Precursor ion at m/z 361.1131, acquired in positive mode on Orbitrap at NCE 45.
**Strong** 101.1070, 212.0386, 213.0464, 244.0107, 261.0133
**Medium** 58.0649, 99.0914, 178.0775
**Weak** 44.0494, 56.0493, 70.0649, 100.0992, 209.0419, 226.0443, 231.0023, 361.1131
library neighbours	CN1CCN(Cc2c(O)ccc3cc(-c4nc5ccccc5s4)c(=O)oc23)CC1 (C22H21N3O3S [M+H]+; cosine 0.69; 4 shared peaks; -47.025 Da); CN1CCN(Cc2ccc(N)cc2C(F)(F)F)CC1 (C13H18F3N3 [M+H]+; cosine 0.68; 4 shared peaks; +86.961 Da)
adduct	[M+H]+
neutral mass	360.1063
formula	C19H21ClN2OS
groups	tertiary amine, benzene ring, piperazine, aryl chloride
smiles	CN1CCN(C2Cc3ccccc3[S+]([O-])c3ccc(Cl)cc32)CC1
